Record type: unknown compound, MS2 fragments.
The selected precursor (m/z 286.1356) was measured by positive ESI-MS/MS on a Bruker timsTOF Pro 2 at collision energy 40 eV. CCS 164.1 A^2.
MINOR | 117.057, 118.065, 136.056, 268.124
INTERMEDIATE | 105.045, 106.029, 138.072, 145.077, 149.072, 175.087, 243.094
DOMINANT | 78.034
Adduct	[M+H]+
Neutral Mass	285.1277
Precursor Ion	C16H17FN3O+
Formula	C16H16FN3O
Smiles	O=C(c1ccccn1)N1CCN(c2ccc(F)cc2)CC1
